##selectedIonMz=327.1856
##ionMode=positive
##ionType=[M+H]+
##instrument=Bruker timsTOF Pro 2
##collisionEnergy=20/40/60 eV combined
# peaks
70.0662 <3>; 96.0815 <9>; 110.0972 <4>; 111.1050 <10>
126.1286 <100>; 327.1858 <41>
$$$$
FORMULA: C15H26N4O2S
GROUPS: tertiary amine, sulfonamide, pyrrolidine, imidazole
SMILES: S(=O)(=O)(c1cnc2n1CCC2)N(C)C(C)(C)CN1CCCC1
